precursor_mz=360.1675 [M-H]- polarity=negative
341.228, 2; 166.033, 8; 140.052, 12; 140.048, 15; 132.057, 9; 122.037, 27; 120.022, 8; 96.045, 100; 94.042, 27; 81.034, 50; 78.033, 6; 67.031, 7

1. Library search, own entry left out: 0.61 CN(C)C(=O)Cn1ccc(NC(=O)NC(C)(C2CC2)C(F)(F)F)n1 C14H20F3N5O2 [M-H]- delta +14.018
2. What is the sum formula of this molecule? C17H23N5O4
3. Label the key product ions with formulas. 132.057 C7H6N3-; 122.037 C5H4N3O-; 120.022 C5H2N3O-; 96.045 C5H6NO-; 94.042 C4H4N3-; 81.034 C5H5O-; 78.033 C5H4N-; 67.031 C3H3N2-
4. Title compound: 3-{1-[2-(2,6-dimethylmorpholin-4-yl)-2-oxoethyl]-1H-pyrazol-4-yl}-1-[(furan-2-yl)methyl]urea
5. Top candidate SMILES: C1C(C)OC(C)CN1C(=O)Cn1cc(NC(=O)NCc2ccco2)cn1
6. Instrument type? Bruker timsTOF Pro 2
7. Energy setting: 40 eV
8. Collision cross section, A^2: 186.9
